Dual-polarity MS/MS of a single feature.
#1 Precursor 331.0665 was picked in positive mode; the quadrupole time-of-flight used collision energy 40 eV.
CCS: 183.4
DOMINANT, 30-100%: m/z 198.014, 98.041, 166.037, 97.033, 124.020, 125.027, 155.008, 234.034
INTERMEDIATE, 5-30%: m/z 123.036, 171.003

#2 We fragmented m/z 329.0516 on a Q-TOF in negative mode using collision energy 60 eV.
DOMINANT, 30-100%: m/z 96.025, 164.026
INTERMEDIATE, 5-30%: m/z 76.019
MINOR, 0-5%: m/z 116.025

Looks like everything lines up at 330.0592 from 331.0665 as [M+H]+; 330.0589 from 329.0516 as [M-H]- neutral.
{"formula": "C15H11FN4O2S", "fragments": "from the [M+H]+ precursor, 234.034 C10H8N3O2S+, 124.020 C6H3FNO+, 123.036 C6H4FN2+, 98.041 C5H5FN+", "smiles": "c1cncc(F)c1C(=O)Nc1nc(-c2cccc(OC)c2)ns1"}
